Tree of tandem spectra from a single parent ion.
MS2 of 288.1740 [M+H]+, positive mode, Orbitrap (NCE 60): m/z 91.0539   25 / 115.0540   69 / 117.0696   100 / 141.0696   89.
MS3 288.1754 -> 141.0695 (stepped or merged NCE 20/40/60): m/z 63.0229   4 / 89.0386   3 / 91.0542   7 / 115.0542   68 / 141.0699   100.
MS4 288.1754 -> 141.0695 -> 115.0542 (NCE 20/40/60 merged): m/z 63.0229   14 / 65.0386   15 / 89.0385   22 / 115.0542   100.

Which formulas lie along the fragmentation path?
C21H22N+ -(C10H13N)-> C11H9+ -(C2H2)-> C9H7+
- Which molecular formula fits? C21H21N
- What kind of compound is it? Naphthalenes
- So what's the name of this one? Naftifine
- Resolved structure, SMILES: CN(CC=Cc1ccccc1)Cc1cccc2ccccc12
